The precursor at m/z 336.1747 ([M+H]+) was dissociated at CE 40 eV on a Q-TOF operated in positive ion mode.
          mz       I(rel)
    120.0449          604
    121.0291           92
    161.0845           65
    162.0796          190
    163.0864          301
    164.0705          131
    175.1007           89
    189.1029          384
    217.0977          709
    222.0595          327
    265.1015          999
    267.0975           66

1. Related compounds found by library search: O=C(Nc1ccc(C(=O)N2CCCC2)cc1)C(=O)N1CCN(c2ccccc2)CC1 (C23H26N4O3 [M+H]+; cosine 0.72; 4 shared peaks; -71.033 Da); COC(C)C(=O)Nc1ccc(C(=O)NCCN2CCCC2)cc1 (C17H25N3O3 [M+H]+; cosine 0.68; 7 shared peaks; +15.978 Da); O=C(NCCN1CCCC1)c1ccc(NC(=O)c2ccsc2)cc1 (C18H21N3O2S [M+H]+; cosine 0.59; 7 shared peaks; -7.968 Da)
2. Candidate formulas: C17H25N3O2S (+2.0 ppm), C19H26ClNO2 (+6.6 ppm), C19H23F2NO2 (-6.7 ppm); 36 CHNOPSFCl formulas within 10 ppm
3. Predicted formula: C17H25N3O2S
4. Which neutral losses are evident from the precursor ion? C4H9N (pyrrolidine) to 265.1015
5. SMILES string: CSC(C)C(=O)Nc1ccc(C(=O)NCCN2CCCC2)cc1
